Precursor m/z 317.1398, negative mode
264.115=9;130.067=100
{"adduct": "[M-H]-", "formula": "C19H18N4O", "smiles": "Cc1ccc2cc(C(=O)N(CCC#N)Cc3cccnc3)[nH]c2c1", "instrument": "Bruker timsTOF Pro 2", "collision_energy": "40 eV", "ccs": "189.5"}
